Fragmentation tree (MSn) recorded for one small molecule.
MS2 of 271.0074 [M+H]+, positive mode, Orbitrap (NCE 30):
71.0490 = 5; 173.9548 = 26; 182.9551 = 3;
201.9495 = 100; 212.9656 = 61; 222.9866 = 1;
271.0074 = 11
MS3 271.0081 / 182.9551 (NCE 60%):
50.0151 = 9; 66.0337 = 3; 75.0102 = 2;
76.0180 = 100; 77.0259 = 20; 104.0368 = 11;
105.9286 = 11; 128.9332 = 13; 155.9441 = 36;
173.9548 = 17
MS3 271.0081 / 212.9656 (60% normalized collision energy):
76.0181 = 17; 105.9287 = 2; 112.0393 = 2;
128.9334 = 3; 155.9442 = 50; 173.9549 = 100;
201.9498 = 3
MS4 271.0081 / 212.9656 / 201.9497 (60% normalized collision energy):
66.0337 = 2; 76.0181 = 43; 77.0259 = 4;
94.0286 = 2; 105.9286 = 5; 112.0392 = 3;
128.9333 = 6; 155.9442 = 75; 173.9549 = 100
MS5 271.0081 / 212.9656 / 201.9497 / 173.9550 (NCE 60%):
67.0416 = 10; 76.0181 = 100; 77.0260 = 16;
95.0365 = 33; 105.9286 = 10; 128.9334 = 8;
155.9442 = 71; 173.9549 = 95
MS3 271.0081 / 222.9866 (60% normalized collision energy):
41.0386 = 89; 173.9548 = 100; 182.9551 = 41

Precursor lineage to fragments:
C10H12BrN2O2+, minus C4H8O2 gives C6H4BrN2+
C10H12BrN2O2+, minus C3H6O gives C7H6BrN2O+
C10H12BrN2O2+, minus CH4O2 gives C9H8BrN2+
formula	C10H11BrN2O2
smiles	O=C(c1ccc(Br)cn1)N1CC(CO)C1
